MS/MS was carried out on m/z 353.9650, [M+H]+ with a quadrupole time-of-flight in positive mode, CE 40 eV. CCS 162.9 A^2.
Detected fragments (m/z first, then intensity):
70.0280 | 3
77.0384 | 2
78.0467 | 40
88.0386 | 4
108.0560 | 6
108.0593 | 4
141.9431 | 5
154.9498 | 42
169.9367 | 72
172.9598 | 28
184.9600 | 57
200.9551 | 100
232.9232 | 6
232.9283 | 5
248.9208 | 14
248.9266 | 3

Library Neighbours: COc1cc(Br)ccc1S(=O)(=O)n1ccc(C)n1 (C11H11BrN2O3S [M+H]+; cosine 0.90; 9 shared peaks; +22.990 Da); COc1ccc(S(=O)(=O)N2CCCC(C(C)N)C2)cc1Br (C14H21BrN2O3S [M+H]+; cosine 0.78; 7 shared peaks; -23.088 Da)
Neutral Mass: 352.9569
Formula: C10H12BrNO6S
Fragments: 184.9600 C7H6BrO+; 172.9598 C6H6BrO+; 169.9367 C6H3BrO+; 154.9498 C6H4Br+; 78.0467 C6H6+
Smiles: COc1ccc(S(=O)(=O)NCC(O)C(=O)O)c(Br)c1
Name: (2S)-3-(2-bromo-4-methoxybenzenesulfonamido)-2-hydroxypropanoic acid
